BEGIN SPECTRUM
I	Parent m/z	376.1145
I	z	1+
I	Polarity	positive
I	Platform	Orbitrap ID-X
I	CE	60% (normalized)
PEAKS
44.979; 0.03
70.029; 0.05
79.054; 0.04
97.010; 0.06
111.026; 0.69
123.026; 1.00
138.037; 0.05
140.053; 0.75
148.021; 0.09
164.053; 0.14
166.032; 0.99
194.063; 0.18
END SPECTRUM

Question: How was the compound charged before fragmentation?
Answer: [M+H]+
Question: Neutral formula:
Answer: C18H21N3O2S2
Question: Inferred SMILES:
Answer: O=C(CCNC(=O)N1CCc2sccc2C1)N1CCc2sccc2C1
